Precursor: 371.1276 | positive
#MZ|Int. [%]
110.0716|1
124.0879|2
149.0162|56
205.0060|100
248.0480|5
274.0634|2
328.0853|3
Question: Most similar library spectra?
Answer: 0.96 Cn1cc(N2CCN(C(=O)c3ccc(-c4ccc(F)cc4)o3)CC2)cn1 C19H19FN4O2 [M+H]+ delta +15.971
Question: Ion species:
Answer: [M+H]+
Question: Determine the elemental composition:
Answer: C19H19ClN4O2
Question: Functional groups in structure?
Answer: amide; benzene ring; piperazine; furan; pyrazole; aryl chloride
Question: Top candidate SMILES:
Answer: Cn1cc(N2CCN(C(=O)c3ccc(-c4ccccc4Cl)o3)CC2)cn1
Question: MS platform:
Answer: Bruker timsTOF Pro 2
Question: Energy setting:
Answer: 40 eV
Question: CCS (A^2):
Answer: 192.3
